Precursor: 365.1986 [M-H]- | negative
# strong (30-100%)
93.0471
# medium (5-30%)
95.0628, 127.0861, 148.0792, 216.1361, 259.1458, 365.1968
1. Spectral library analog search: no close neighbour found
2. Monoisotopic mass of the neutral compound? 366.2056
3. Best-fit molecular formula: C21H26N4O2
4. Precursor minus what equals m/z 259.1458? C6H6N2
5. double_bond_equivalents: 11
6. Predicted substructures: amide; benzene ring; piperidine; pyrazole
7. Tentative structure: O=C(CCc1ccccc1)N1CCC(C(=O)N2CCc3[nH]ncc3C2)CC1
8. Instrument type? Bruker timsTOF Pro 2
9. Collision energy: 40 eV
10. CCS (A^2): 194.3
